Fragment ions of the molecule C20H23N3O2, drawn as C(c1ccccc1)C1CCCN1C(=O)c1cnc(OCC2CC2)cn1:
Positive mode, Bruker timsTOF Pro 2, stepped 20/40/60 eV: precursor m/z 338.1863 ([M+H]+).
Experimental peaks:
+++ > 30 %: 91.055 [C7H7+]	95.025 [C4H3N2O+]	123.019 [C5H3N2O2+]	145.102 [C11H13+]	177.066 [C9H9N2O2+]	284.140 [C16H18N3O2+]	338.187 [C20H24N3O2+]. ++ 5–30 %: 117.070 [C9H9+]	140.046	152.046 [C6H6N3O2+]	162.128 [C11H16N+]	194.093 [C9H12N3O2+]	206.093 [C10H12N3O2+]. + ≤ 5 %: 68.014 [C3H2NO+]	105.071 [C8H9+]	115.055 [C9H7+]	130.078 [C10H10+]	195.077.
CCS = 183.3
